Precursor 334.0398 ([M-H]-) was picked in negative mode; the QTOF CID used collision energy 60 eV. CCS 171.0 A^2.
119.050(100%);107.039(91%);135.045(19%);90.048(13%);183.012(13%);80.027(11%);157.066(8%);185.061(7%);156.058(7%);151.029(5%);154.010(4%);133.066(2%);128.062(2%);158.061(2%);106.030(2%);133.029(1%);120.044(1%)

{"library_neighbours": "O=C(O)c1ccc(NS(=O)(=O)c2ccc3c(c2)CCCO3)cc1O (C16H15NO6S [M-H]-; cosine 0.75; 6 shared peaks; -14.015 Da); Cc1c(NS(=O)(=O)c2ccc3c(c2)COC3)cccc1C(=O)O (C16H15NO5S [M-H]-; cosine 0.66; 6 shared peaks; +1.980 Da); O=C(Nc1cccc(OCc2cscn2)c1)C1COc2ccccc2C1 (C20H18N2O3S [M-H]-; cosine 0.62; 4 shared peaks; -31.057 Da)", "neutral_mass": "335.0464", "formula": "C15H13NO6S", "precursor_ion": "C15H12NO6S-", "groups": "carboxylic acid, phenol, aniline nitrogen, sulfonamide, benzene ring", "smiles": "O=C(O)c1ccc(NS(=O)(=O)c2ccc3c(c2)COC3)cc1O", "name": "4-(1,3-dihydro-2-benzofuran-5-sulfonamido)-2-hydroxybenzoic acid"}
